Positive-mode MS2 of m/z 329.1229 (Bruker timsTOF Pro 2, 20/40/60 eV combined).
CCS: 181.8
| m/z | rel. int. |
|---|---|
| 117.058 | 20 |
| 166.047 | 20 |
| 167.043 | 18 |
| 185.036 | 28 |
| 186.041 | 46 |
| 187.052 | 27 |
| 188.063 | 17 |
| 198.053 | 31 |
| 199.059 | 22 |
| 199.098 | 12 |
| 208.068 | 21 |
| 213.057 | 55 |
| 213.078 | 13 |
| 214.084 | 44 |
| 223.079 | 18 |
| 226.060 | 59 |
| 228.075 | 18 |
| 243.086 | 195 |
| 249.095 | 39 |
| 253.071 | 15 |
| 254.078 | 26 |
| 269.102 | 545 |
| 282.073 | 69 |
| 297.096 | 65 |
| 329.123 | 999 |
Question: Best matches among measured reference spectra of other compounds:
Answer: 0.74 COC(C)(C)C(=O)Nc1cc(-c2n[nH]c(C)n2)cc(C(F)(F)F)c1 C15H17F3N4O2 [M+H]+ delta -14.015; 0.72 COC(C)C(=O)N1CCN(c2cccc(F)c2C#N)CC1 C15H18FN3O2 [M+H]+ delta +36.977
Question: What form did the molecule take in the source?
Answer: [M+H]+
Question: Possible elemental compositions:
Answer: C14H15F3N4O2 (+2.8 ppm), C11H16N6O6 (+7.6 ppm), C19H15F3N2 (-9.5 ppm), C14H21N2O5P (-9.7 ppm); 59 CHNOPSFCl formulas within 10 ppm
Question: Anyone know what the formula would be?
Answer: C14H15F3N4O2
Question: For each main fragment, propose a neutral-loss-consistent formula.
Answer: 297.096 C13H12F3N4O+, 269.102 C12H12F3N4+, 243.086 C10H10F3N4+
Question: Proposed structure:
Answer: COC(C)C(=O)Nc1cc(-c2n[nH]c(C)n2)cc(C(F)(F)F)c1
